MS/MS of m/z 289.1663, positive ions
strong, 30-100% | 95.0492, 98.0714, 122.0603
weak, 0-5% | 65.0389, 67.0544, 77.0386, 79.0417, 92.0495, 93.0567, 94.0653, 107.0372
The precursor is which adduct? [M+H]+. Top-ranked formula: C15H20N4O2. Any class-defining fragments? 77.0386 = phenyl. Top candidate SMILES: COc1ccc(NC(=O)CC(C)n2nc(C)nc2C)cc1. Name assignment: 3-(3,5-dimethyl-1H-1,2,4-triazol-1-yl)-N-(4-methoxyphenyl)butanamide. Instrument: Bruker timsTOF Pro 2. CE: 60 eV. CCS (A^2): 173.5.
